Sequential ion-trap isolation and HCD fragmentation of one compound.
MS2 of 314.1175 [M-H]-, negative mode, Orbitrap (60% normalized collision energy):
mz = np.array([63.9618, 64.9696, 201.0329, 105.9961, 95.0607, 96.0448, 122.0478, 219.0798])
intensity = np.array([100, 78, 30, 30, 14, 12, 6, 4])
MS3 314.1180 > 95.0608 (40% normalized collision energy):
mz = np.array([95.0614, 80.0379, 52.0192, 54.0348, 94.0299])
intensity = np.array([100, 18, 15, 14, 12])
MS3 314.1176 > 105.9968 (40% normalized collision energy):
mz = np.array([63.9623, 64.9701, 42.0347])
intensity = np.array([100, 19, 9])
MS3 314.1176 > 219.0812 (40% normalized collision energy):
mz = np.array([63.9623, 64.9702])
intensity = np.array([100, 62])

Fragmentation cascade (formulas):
C13H20N3O4S- -(C8H13NO4S)-> C5H7N2-
C13H20N3O4S- -(C11H16N2O2)-> C2H4NO2S-
C13H20N3O4S- -(C5H5NO)-> C8H15N2O3S-
Which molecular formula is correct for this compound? C13H21N3O4S
Output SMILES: Cc1noc(C)c1S(=O)(=O)NC1CN(C2CCOCC2)C1
So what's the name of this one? 3,5-Dimethyl-N-[1-(oxan-4-yl)azetidin-3-yl]-1,2-oxazole-4-sulfonamide
